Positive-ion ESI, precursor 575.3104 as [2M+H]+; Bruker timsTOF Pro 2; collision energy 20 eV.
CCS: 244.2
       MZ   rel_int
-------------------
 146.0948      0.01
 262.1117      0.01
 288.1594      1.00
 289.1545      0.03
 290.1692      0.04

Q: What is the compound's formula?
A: C17H21NO3
Q: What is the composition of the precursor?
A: C34H43N2O6+
Q: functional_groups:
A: amide; benzene ring
Q: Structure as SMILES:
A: O=C(NCC1CC=CCC1)c1ccc2c(c1)OCCCO2
